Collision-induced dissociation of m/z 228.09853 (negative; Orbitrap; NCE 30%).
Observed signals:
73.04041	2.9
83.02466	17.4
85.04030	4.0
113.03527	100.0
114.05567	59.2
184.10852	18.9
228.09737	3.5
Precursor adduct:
[M-H]-
What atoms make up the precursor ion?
C9H14N3O4-
Which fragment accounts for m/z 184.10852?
C8H14N3O2-
What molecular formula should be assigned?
C9H15N3O4
rdbe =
4
Which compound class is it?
Organic acids and derivatives > Carboxylic acids and derivatives > Amino acids, peptides, and analogues
List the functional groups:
carboxylic acid; amide; primary amine; pyrrolidine
What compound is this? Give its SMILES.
NCC(=O)NCC(=O)N1CCCC1C(=O)O
Compound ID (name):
H-Gly-Gly-Pro-OH
